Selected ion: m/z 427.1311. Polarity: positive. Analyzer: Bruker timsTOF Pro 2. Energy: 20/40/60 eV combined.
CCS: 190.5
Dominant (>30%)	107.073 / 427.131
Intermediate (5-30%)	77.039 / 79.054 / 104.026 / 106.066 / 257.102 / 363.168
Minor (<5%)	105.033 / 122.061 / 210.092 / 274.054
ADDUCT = [M+H]+
CANDIDATE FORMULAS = C13H27ClF3N4O2PS (+1.2 ppm), C20H21F3N2O3S (+3.1 ppm), C14H21ClF6N4O2 (-4.5 ppm), C24H20F2O5 (-9.5 ppm); 256 CHNOPSFCl formulas within 10 ppm
FORMULA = C20H21F3N2O3S
PRECURSOR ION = C20H22F3N2O3S+
FRAGMENTS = 107.073 C7H9N+, 106.066 C7H8N+, 104.026 C7H4O+, 79.054 C6H7+, 77.039 C6H5+
DIAGNOSTIC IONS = 105.033 = benzoyl; 77.039 = phenyl
SMILES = Cc1cccc(NS(=O)(=O)c2cccc(C(=O)N3CCCC(C(F)(F)F)C3)c2)c1
